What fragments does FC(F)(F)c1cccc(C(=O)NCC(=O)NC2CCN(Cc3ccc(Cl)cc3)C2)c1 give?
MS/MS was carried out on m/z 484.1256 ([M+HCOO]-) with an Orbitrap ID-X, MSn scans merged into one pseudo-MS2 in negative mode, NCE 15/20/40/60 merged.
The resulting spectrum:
(438.118, 1.00)
(292.085, 0.11)
(264.090, 0.03)
(228.027, 0.05)
(202.048, 0.08)
(182.042, 0.04)
(162.036, 0.12)
(145.027, 0.19)
(41.998, 0.03)
